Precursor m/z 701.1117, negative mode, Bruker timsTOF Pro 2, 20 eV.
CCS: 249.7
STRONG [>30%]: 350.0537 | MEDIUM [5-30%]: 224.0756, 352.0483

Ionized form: [2M-H]-. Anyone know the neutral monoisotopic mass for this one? 351.0599. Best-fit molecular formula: C16H17NO4S2. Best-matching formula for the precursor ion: C32H33N2O8S4-. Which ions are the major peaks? 350.0537 C16H16NO4S2-; 224.0756 C11H14NO2S-. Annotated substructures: carboxylic acid, aniline nitrogen, sulfonamide, benzene ring, thiophene. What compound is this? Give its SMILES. O=C(O)c1csc(S(=O)(=O)N(CC2CCC2)c2ccccc2)c1.
